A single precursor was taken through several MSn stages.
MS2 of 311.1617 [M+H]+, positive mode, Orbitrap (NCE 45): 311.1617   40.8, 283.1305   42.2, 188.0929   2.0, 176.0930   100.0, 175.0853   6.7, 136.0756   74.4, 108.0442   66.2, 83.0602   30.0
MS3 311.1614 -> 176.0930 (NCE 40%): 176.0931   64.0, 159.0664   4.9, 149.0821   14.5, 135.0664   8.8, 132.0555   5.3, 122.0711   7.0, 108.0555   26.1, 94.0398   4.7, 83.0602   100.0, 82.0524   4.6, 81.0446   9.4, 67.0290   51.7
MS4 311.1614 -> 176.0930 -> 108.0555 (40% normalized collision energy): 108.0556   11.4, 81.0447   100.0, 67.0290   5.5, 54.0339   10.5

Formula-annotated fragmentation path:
C16H19N6O+ -(C8H9NO)-> C8H10N5+ -(C3H4N2)-> C5H6N3+
- Provide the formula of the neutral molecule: C16H18N6O
- Candidate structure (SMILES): CCOc1ccc(CNc2cc(-n3ccnc3C)ncn2)cn1
